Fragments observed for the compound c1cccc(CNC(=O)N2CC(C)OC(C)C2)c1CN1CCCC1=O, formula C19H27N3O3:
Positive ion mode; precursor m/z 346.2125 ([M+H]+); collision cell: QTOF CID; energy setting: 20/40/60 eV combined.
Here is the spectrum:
| m/z | rel_int | assignment |
| ---: | ---: | ---: |
| 79.055 | 0.042 | C6H7+ |
| 98.097 | 0.086 | C6H12N+ |
| 105.070 | 1.000 | C8H9+ |
| 116.107 | 0.321 | C6H14NO+ |
| 187.123 | 0.041 | C12H15N2+ |
| 188.108 | 0.578 | C12H14NO+ |
| 231.113 | 0.414 | C13H15N2O2+ |
| 346.213 | 0.058 | C19H28N3O3+ |
Ion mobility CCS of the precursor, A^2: 187.3
